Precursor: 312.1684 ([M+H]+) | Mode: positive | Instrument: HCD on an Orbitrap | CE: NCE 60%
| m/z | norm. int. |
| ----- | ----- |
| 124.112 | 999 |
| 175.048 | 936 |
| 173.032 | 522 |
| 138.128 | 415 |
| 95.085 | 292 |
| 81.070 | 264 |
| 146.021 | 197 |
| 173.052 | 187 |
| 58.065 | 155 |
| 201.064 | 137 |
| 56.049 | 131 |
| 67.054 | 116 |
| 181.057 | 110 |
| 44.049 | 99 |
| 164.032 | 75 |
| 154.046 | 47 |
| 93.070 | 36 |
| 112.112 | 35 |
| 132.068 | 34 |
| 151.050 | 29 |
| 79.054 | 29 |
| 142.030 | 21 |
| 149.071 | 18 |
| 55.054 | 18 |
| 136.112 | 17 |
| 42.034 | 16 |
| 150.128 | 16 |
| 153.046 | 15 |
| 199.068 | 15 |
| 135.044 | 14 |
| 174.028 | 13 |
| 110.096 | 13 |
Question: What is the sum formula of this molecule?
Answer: C16H20F3N3
Question: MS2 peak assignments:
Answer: 175.048 C7H6F3N2+; 173.032 C7H4F3N2+; 124.112 C8H14N+
Question: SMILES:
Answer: C1CC2CN(C3CN(c4ccnc(C(F)(F)F)c4)C3)CC2C1
